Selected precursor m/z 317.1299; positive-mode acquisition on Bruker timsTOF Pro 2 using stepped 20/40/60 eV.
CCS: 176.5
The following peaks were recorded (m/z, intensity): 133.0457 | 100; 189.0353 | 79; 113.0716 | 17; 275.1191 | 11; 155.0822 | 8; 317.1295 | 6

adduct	[M+H]+
formula	C17H17FN2O3
smiles	CC(=O)N1CCN(C(=O)c2ccc(-c3ccc(F)cc3)o2)CC1
